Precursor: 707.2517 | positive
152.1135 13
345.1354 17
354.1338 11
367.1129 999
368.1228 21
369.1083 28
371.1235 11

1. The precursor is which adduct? [2M+H]+
2. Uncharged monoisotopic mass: 353.1209
3. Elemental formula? C16H20FN3O3S
4. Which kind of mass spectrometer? Bruker timsTOF Pro 2
5. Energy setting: 40 eV
6. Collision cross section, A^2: 240.4
